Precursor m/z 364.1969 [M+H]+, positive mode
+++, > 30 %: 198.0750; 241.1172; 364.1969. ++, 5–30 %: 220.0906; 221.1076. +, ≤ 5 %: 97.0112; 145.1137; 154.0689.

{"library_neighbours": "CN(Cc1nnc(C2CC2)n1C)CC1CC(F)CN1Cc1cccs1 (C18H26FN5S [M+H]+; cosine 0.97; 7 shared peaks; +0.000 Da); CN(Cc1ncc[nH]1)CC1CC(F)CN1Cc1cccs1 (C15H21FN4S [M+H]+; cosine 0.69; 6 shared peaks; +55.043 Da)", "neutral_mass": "363.1893", "candidate_formulas": "C12H26ClN9O2 (-0.5 ppm), C18H26FN5S (+0.9 ppm), C20H27ClFN3 (+5.1 ppm); 36 CHNOPSFCl formulas within 10 ppm", "formula": "C18H26FN5S", "fragments": "241.1172 C12H18FN2S+; 198.0750 C10H13FNS+; 154.0689 C8H12NS+; 145.1137 C7H14FN2+; 97.0112 C5H5S+", "smiles": "Cc1nnc(CN(C)CC2CC(F)CN2Cc2cccs2)n1C1CC1", "instrument": "Bruker timsTOF Pro 2", "collision_energy": "20 eV", "ccs": "183.5"}
